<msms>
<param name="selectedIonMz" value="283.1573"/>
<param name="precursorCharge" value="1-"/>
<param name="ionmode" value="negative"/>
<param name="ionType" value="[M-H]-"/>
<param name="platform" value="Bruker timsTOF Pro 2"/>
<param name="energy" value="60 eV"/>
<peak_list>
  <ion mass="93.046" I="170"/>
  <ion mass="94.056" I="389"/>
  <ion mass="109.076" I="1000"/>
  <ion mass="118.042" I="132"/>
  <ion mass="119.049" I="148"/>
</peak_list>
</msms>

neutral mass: 284.1637
precursor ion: C16H19N4O-
fragments: 118.042 C6H4N3-; 109.076 C6H9N2-; 93.046 C5H5N2-
formula: C16H20N4O
rdbe: 9
groups: amide; primary amine; benzene ring; imidazole
smiles: c1[nH]c(C(C)C)nc1C(=O)NC1Cc2ccccc2C1N
name: N-[(1R,2R)-1-amino-2,3-dihydro-1H-inden-2-yl]-2-(propan-2-yl)-1H-imidazole-4-carboxamide
